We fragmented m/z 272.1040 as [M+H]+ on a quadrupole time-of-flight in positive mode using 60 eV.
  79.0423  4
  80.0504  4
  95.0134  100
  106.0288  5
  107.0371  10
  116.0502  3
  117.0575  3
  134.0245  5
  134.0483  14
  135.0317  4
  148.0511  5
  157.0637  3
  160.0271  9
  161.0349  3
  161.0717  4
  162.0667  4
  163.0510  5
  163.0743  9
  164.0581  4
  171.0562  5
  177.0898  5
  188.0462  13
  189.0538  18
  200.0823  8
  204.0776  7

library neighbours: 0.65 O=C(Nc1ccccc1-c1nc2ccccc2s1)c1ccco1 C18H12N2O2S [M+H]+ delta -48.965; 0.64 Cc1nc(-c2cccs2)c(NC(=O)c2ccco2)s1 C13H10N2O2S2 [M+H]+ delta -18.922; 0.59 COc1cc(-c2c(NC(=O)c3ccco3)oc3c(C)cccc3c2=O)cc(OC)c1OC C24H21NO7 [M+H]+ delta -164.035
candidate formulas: C11H14FN3O4 (-0.4 ppm), C14H13N3O3 (+3.8 ppm), C11H17ClF3NO (+6.1 ppm), C14H13F4N (-6.2 ppm), C10H17F3NO2P (+6.7 ppm); 25 CHNOPSFCl formulas within 10 ppm
formula: C14H13N3O3
smiles: CN(C)c1nc2cc(NC(=O)c3ccoc3)ccc2o1
